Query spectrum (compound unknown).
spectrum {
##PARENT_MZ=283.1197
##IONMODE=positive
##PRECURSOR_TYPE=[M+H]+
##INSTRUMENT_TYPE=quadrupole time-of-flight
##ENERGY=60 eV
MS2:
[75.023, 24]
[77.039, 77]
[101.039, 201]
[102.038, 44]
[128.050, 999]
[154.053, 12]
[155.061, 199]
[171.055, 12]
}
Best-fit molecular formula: C15H14N4O2
Candidate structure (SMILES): CC(=O)NC(C)c1nc(-c2ccc3ccccc3n2)no1
Name: N-[(1S)-1-[3-(quinolin-2-yl)-1,2,4-oxadiazol-5-yl]ethyl]acetamide
